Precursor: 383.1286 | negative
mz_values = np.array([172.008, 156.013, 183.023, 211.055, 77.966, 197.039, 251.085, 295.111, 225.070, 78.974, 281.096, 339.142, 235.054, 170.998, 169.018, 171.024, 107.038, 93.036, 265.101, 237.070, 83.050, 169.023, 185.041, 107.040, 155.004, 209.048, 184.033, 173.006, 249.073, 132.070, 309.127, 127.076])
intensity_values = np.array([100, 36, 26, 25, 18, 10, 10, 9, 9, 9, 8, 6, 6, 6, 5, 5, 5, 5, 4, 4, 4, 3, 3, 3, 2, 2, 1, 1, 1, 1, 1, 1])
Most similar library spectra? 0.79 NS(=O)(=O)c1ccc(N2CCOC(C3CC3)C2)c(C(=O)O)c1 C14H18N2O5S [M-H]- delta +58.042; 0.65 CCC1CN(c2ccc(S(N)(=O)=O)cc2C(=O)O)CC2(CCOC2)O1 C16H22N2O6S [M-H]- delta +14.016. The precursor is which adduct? [M-H]-. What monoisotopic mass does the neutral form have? 384.1355. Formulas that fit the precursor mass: C17H24N2O6S (+1.0 ppm), C15H19ClF2N8 (-7.9 ppm), C19H26FO3PS (+9.0 ppm), C14H20N6O7 (-9.0 ppm); 128 CHNOPSFCl formulas within 10 ppm. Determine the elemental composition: C17H24N2O6S. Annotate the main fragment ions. 183.023 C7H7N2O2S-, 172.008 C6H6NO3S-, 156.013 C6H6NO2S-. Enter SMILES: CC1CC2(CCO1)CN(c1ccc(S(N)(=O)=O)cc1C(=O)O)CC(C)O2. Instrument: Bruker timsTOF Pro 2. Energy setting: 40 eV. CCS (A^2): 192.6.
